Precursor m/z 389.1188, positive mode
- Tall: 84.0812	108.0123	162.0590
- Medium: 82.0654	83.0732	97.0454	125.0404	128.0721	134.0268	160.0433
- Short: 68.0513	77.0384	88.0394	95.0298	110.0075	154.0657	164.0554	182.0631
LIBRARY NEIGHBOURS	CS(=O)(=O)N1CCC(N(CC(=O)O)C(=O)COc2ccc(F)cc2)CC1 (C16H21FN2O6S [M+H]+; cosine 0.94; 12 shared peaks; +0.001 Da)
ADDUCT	[M+H]+
FORMULA	C16H21FN2O6S
PRECURSOR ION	C16H22FN2O6S+
DIAGNOSTIC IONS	84.0812 = tetrahydropyridinium (piperidine type)
SMILES	C1CN(S(C)(=O)=O)CCC1N(CC(=O)O)C(=O)COc1ccccc1F
INSTRUMENT	Bruker timsTOF Pro 2
COLLISION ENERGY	40 eV
CCS	188.3
